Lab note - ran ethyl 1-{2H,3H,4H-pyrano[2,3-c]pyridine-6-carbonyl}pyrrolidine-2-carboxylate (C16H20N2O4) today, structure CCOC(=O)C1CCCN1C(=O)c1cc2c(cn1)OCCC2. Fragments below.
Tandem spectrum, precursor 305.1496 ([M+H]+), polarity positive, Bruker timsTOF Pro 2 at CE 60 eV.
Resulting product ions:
mass intensity
134.060 999
79.055 196
77.039 166
106.065 42
152.071 38
